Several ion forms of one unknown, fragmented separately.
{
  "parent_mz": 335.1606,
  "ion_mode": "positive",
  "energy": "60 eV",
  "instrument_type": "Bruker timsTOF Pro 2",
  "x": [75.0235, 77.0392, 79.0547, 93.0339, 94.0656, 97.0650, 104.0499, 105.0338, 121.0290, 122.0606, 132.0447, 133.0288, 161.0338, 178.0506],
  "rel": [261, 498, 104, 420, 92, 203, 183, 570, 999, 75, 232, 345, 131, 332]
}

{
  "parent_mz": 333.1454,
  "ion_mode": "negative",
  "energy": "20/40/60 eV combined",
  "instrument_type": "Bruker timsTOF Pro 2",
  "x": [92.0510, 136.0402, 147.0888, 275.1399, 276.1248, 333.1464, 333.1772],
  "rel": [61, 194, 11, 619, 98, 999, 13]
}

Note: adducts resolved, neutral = 334.1533 from 335.1606 as [M+H]+, 334.1527 from 333.1454 as [M-H]-.
formula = C17H22N2O5
fragments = from the [M+H]+ precursor, 133.0288 C8H5O2+, 121.0290 C7H5O2+, 105.0338 C7H5O+, 93.0339 C6H5O+, 77.0392 C6H5+
smiles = NC(=O)COc1cccc(C(=O)N2CCOC3(CCCOC3)C2)c1
